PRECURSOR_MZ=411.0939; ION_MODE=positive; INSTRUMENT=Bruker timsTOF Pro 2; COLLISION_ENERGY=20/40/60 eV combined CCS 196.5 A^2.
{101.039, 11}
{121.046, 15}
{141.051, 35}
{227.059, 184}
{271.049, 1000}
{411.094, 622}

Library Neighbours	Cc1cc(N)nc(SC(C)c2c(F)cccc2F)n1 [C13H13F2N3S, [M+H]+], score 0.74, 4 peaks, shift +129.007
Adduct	[M+Na]+
Neutral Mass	388.1035
Candidate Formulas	C12H14F2N8O5 (-2.2 ppm), C20H15F3N2O3 (+3.1 ppm), C15H30ClO3PS2 (-4.1 ppm); 168 CHNOPSFCl formulas within 10 ppm
Formula	C20H15F3N2O3
Precursor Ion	C20H15F3N2NaO3+
Smiles	Cc1cc(=O)c(C(=O)OC(C)c2c(F)cccc2F)nn1-c1ccccc1F
